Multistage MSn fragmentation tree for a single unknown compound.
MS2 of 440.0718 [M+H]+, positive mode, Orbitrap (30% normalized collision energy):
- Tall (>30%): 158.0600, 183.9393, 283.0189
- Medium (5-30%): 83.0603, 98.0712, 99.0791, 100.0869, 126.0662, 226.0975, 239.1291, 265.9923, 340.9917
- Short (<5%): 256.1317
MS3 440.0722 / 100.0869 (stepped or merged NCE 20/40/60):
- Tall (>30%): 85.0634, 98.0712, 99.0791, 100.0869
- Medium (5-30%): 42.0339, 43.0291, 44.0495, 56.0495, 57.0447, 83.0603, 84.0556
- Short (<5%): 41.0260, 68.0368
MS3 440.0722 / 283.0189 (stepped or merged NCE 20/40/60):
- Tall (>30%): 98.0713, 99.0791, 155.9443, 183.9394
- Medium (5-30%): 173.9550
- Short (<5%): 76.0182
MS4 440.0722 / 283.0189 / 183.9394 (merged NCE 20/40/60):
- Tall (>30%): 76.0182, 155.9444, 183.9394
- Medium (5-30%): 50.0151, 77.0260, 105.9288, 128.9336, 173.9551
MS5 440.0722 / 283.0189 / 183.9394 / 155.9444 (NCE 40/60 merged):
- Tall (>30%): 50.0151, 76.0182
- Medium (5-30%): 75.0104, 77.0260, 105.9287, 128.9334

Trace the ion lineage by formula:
C20H19BrN5O2+, minus C16H9BrN2O2 gives C4H10N3+
C20H19BrN5O2+, minus C10H7NO gives C10H12BrN4O+, minus C4H9N3 gives C6H3BrNO+, minus CO gives C5H3BrN+
Formula: C20H18BrN5O2
Name: 5-BROMO-N-METHYL-N-{2-[5-(5-METHYL-1H-INDOL-2-YL)-1,2,4-OXADIAZOL-3-YL]ETHYL}PYRIDINE-3-CARBOXAMIDE
Smiles: c1(C)ccc2[nH]c(-c3nc(CCN(C)C(=O)c4cncc(Br)c4)no3)cc2c1
